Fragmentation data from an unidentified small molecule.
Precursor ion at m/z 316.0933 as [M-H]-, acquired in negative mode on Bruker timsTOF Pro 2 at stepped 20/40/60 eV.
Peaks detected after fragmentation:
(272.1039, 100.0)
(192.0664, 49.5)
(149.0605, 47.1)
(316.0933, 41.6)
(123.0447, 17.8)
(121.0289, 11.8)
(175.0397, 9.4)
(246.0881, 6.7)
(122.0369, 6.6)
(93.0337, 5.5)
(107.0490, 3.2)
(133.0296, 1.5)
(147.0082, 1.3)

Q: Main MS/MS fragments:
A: 272.1039 C14H14N3O3-; 192.0664 C10H10NO3-; 149.0605 C9H9O2-; 123.0447 C7H7O2-; 121.0289 C7H5O2-
Q: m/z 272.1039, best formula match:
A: C14H14N3O3-
Q: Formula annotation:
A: C15H15N3O5
Q: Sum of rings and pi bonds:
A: 10
Q: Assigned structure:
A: O=C(O)Cn1ccc(NC(=O)Cc2ccc3c(c2)OCCO3)n1
